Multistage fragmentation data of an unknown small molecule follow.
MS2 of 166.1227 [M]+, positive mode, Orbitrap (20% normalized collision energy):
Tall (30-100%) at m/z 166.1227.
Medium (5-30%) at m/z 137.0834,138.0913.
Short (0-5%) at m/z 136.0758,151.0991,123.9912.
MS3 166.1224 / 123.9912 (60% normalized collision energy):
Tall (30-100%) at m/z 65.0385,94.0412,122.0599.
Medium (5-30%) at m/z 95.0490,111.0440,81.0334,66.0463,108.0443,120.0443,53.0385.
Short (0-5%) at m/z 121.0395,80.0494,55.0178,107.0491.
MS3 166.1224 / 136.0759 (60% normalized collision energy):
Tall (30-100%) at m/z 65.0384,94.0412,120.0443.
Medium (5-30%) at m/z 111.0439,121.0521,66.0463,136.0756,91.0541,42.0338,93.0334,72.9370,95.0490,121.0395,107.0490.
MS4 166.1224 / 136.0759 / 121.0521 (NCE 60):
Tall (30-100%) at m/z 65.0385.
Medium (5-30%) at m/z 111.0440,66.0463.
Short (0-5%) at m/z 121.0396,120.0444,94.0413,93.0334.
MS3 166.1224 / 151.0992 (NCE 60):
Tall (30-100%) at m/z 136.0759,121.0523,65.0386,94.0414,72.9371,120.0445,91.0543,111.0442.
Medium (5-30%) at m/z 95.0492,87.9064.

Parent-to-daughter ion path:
C10H16NO+, minus C2H6 gives C8H10NO+, minus CH3 gives C7H7NO+
C10H16NO+, minus CH3 gives C9H13NO+
Deduce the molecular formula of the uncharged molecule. C10H16NO+. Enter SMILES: CC[N+](C)(C)c1cccc(O)c1. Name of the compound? edrophonium.
